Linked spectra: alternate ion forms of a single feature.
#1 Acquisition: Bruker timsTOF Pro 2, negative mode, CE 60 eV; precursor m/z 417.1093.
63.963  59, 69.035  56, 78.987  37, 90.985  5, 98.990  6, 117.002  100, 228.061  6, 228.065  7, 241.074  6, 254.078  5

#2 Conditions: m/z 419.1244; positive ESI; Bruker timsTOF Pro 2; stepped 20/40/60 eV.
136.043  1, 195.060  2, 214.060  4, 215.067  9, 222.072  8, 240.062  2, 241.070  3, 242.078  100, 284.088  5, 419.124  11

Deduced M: 418.1166 from 417.1093 as [M-H]-, 418.1171 from 419.1244 as [M+H]+.
Question: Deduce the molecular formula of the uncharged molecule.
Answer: C21H20F2N2O3S
Question: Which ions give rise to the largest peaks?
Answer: from the [M+H]+ precursor, 284.088 C17H12F2NO+; 242.078 C15H10F2N+; 222.072 C15H9FN+
Question: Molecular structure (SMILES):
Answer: O=C(CCc1c(-c2ccc(F)cc2)[nH]c2ccc(F)cc12)NC1CCS(=O)(=O)C1
